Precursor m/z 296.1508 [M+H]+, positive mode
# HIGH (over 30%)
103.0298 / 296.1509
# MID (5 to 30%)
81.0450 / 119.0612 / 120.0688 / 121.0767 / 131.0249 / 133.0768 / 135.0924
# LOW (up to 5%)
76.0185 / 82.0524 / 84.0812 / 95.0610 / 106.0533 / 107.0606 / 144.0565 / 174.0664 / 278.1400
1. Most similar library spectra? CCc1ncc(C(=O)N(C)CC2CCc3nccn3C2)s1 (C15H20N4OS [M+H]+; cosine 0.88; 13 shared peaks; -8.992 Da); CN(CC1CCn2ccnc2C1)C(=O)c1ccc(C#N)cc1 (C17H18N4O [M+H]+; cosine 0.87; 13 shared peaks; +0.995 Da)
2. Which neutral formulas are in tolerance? C16H17N5O (+0.7 ppm), C12H22FNO6 (+1.4 ppm), C13H26FNOS2 (-1.6 ppm), C13H18FN5O2 (-3.1 ppm), C11H23FN3O3P (-8.8 ppm); 20 CHNOPSFCl formulas within 10 ppm
3. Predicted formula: C16H17N5O
4. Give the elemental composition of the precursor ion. C16H18N5O+
5. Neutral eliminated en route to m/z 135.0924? C8H7N3O
6. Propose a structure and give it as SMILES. CN(CC1CCc2nccn2C1)C(=O)c1ccc(C#N)cn1
7. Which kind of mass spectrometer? Bruker timsTOF Pro 2
8. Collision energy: 20/40/60 eV combined
9. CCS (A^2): 172.9
